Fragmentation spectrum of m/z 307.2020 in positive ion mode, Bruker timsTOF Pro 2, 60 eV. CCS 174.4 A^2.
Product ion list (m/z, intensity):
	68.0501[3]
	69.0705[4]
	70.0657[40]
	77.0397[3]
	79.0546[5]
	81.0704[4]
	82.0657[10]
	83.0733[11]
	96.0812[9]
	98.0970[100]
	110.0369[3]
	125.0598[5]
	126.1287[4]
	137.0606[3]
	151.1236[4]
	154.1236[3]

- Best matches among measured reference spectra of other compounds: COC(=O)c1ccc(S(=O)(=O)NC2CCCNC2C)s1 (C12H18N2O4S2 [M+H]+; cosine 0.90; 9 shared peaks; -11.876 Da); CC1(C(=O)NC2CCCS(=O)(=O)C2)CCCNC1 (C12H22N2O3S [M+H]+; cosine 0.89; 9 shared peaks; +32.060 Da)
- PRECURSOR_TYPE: [M+H]+
- Neutral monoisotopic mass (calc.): 306.1943
- Which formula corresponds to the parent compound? C17H26N2O3
- Structural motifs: amide, methoxy, secondary amine, benzene ring, piperidine
- Common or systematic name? N-[2-(3-methoxyphenoxy)propyl]-3-methylpiperidine-3-carboxamide
- Suggested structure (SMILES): O(C)c1cccc(OC(C)CNC(=O)C2(C)CCCNC2)c1
